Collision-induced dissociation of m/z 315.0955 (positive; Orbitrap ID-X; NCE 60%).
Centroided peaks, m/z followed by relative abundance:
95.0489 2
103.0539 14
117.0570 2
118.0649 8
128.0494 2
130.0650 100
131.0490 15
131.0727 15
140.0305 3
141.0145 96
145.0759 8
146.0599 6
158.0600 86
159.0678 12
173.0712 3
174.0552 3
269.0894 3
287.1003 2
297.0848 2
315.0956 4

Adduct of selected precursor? [M+H]+
Which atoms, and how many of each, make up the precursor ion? C17H13F2N2O2+
Give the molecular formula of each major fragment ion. 173.0712 C10H9N2O+, 159.0678 C10H9NO+, 158.0600 C10H8NO+
Loss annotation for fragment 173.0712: C7H4F2O
Suggest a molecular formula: C17H12F2N2O2
Detected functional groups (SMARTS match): amide, benzene ring, pyridine, furan, aryl fluoride
Inferred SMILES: O=C(NCc1ccc(-c2ccoc2)nc1)c1c(F)cccc1F
